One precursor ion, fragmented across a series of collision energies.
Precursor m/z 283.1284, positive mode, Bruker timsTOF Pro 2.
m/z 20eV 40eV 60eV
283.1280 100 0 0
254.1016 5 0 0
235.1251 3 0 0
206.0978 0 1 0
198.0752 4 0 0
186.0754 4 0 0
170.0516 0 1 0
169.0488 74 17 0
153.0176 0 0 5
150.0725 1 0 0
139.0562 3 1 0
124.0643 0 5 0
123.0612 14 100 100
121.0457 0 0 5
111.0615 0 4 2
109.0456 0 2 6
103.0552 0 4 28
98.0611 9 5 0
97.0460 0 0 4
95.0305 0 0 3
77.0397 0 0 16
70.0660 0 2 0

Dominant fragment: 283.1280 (C14H20FN2OS+) at low energy, 123.0612 (C8H8F+) at high energy.
adduct	[M+H]+
fragments	169.0488 C9H10FS+, 123.0612 C8H8F+
formula	C14H19FN2OS
smiles	CSCc1cc(F)ccc1CNC(=O)C1CCNC1
